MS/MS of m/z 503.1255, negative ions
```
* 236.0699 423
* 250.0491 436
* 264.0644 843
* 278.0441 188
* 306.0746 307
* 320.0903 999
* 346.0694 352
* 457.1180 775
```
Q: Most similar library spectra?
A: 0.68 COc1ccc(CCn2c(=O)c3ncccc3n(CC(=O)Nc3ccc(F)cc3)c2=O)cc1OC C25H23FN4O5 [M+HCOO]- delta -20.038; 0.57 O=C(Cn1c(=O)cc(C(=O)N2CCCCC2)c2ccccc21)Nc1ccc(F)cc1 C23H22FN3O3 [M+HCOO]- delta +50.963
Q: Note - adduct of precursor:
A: [M+HCOO]-
Q: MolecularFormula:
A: C26H19FN2O5
Q: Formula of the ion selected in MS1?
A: C27H20FN2O7-
Q: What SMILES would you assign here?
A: O=C(Cn1cc(C(=O)c2ccccc2)c(=O)c2cc3c(cc21)OCCO3)Nc1ccc(F)cc1
Q: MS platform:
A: Orbitrap ID-X
Q: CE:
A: merged NCE 20/30/60
